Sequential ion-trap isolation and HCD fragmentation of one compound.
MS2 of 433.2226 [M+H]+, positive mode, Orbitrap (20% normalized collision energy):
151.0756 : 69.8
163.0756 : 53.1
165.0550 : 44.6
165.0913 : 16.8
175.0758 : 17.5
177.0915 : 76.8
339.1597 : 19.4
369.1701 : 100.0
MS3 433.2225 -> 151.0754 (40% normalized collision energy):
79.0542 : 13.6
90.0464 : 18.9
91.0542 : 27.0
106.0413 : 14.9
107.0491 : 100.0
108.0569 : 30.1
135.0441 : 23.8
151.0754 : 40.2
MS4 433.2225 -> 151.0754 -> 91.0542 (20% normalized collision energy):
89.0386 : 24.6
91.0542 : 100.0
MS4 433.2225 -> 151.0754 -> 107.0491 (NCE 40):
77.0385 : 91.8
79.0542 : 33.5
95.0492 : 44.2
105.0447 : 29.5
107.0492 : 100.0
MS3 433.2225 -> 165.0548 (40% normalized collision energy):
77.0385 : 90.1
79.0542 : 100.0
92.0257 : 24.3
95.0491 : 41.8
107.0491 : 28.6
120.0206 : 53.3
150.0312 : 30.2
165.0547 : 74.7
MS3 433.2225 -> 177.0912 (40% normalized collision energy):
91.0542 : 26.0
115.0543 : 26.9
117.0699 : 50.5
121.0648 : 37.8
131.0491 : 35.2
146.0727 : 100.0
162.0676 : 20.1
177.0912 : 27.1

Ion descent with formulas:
C24H33O7+ -(C15H22O5)-> C9H11O2+ -(C2H4O2)-> C7H7+
C24H33O7+ -(C15H22O5)-> C9H11O2+ -(C2H4O)-> C7H7O+
C24H33O7+ -(C15H24O4)-> C9H9O3+
C24H33O7+ -(C13H20O5)-> C11H13O2+
- From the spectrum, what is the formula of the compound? C24H32O7
- Pathway/superclass/class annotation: Shikimates and Phenylpropanoids / Lignans
- 2D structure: COCC(Cc1ccc(OC)c(OC)c1)C(COC)Cc1cc(OC)c2c(c1)OCO2
- Molecule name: Niranthin
- Organism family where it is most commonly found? Phyllanthaceae
